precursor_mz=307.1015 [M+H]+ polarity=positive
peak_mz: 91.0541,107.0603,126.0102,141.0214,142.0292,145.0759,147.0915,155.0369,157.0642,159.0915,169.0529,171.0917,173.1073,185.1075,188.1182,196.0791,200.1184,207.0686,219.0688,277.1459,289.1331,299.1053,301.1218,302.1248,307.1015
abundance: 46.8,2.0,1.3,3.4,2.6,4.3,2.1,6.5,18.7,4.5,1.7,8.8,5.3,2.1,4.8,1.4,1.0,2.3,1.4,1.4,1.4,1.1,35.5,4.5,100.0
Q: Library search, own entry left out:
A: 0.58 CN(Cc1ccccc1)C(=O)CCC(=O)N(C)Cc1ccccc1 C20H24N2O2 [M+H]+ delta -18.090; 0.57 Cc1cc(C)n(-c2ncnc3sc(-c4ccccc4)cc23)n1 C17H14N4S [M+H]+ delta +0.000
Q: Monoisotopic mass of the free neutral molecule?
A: 306.0939
Q: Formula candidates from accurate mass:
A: C12H17F2N2O3P (-0.9 ppm), C17H14N4S (+1.0 ppm), C14H21ClFO2P (-3.1 ppm); 25 CHNOPSFCl formulas within 5 ppm
Q: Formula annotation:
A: C17H14N4S
Q: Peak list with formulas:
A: 91.0541 C7H7+
Q: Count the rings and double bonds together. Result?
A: 13
Q: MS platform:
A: Orbitrap ID-X
Q: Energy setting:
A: 20% (normalized)
